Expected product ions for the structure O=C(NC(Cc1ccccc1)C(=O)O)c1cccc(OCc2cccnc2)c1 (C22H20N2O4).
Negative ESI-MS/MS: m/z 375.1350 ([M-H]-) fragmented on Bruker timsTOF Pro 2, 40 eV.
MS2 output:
91.054 6% = C7H7- / 92.026 22% = C6H4O- / 93.034 3% = C6H5O- / 103.055 2% = C8H7- / 105.034 7% = C7H5O- / 106.030 2% = C6H4NO- / 146.025 3% = C8H4NO2- / 147.032 29% = C8H5NO2- / 148.040 72% = C8H6NO2- / 184.077 8% = C12H10NO- / 238.088 100% = C15H12NO2- / 252.102 6% = C16H14NO2-
